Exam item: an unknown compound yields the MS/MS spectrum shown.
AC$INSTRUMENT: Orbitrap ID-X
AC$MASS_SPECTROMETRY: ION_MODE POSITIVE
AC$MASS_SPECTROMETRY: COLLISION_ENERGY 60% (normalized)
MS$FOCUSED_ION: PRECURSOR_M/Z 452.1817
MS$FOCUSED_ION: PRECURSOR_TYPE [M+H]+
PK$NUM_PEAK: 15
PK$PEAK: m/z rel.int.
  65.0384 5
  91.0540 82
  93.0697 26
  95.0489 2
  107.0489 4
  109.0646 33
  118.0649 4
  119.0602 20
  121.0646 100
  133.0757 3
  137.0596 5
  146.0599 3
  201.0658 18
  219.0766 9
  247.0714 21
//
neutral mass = 451.1743
formula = C24H25N3O6
smiles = CCOC(=O)c1nn(-c2ccc(C)cc2)c(=O)cc1OCC(=O)NCc1ccccc1OC
